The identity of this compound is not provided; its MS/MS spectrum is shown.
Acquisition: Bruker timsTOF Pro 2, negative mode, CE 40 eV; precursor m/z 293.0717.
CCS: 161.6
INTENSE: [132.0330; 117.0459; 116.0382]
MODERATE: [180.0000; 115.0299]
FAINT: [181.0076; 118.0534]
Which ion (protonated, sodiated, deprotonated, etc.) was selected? [M-H]-. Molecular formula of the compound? C12H14N4O3S. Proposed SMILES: CC1CN(S(=O)(=O)c2c[nH]c3ncccc23)CC(=O)N1.
